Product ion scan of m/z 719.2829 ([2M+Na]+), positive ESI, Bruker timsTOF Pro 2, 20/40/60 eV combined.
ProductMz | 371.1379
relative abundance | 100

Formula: C21H20N2O3
